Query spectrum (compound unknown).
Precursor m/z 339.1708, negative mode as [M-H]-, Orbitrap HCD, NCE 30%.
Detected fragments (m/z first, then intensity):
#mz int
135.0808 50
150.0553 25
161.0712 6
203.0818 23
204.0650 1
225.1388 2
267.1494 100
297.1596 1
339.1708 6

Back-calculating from [M-H]-, 339.1708 + 1.0073 yields a neutral mass of 340.1781 Da.
Mass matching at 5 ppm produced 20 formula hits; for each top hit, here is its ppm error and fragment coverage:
C15H25ClN6O +0.7 ppm, 99%
C14H25N6O2P +1.2 ppm, 100%
C20H24N2O3 -1.8 ppm, 100%
C13H21FN8O2 +2.7 ppm, 100%
Result: C20H24N2O3 (-1.8 ppm, RDBE 10). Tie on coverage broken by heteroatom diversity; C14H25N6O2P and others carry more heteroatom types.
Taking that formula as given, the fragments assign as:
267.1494 C17H19N2O-, loss of C3H4O2
203.0818 C11H11N2O2-, loss of C9H12O
161.0712 C9H9N2O-, loss of C11H14O2
135.0808 C9H11O-, loss of C11H12N2O2
Fragment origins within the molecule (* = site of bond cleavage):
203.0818 *C(C)C(=O)Nc1cccc(NC(C)=O)c1
161.0712 *Nc1cccc(NC(=O)C(*)C)c1
135.0808 *Oc1ccc(C(C)C)cc1
With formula C20H24N2O3, the structure that explains the spectrum is CC(=O)Nc1cccc(NC(=O)C(C)Oc2ccc(C(C)C)cc2)c1.
